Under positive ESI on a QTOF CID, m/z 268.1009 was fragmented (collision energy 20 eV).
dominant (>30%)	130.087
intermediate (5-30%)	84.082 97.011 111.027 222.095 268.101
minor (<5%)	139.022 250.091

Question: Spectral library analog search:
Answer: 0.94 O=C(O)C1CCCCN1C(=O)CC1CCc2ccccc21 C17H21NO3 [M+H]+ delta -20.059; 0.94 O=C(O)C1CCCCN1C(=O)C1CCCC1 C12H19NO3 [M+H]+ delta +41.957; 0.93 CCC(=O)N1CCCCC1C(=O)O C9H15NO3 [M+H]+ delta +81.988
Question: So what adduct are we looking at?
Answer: [M+H]+
Question: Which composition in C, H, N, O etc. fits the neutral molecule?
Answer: C13H17NO3S
Question: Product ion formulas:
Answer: 222.095 C12H16NOS+, 139.022 C7H7OS+, 130.087 C6H12NO2+, 111.027 C6H7S+, 97.011 C5H5S+, 84.082 C5H10N+
Question: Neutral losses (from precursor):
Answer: CH2O2 (formic acid (or H2O + CO)) to 222.095
Question: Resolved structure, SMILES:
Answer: C1CCN(C(=O)CCc2ccsc2)C(C(=O)O)C1
